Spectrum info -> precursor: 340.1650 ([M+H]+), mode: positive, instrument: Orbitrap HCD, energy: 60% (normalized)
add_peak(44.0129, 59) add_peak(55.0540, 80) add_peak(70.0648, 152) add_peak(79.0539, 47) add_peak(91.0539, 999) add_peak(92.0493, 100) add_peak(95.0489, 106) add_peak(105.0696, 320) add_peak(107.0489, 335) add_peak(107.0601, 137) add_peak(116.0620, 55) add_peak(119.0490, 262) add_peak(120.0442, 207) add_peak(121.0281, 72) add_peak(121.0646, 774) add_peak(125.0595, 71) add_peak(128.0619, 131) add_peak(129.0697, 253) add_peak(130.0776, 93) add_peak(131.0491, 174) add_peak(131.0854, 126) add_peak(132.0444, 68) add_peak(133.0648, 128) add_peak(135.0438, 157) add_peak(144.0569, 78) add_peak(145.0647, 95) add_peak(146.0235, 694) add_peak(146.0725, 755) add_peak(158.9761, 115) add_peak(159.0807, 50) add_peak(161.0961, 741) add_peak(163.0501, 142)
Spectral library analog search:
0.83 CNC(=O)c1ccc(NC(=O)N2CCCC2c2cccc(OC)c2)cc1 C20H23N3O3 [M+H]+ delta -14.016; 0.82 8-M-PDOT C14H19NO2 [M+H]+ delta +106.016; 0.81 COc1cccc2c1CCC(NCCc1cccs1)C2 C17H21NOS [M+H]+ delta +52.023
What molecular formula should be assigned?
C19H21N3O3
Which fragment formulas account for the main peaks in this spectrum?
146.0725 C10H10O+; 121.0646 C8H9O+; 91.0539 C7H7+
Please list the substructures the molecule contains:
amide; methoxy; urea; benzene ring; pyrrolidine
Annotation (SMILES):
COc1ccc(C2CCN(C(=O)Nc3ccc(C(N)=O)cc3)C2)cc1
